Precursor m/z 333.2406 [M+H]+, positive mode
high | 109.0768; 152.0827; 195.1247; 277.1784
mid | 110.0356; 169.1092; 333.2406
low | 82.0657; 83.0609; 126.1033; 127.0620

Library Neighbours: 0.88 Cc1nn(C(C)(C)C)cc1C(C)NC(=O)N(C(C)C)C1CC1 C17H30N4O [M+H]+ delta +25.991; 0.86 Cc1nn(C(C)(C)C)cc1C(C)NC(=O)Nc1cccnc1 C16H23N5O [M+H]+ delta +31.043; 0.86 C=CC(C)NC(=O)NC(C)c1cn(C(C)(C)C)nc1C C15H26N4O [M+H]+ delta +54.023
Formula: C17H28N6O
Name: 1-[1-(1-tert-butyl-3-methyl-1H-pyrazol-4-yl)ethyl]-3-(1-propyl-1H-pyrazol-4-yl)urea
Smiles: CCCn1cc(NC(=O)NC(C)c2cn(C(C)(C)C)nc2C)cn1
Instrument: Bruker timsTOF Pro 2
Collision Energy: stepped 20/40/60 eV
Ccs: 189.4
